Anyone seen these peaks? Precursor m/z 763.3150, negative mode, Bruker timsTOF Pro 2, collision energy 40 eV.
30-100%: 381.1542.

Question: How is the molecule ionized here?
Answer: [2M-H]-
Question: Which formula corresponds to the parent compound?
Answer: C18H21F3N4O2
Question: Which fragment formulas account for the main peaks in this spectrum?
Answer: 381.1542 C18H20F3N4O2-
